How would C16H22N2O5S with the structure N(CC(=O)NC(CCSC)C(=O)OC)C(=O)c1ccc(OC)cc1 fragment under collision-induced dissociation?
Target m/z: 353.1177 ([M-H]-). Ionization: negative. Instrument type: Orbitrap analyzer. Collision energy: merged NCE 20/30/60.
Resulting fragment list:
**Intense (>30%)** 41.998, 46.995, 150.055, 277.100
**Moderate (5-30%)** 102.034, 158.027, 170.027, 229.096, 321.089, 353.116
**Faint (<5%)** 132.044, 273.086, 278.084
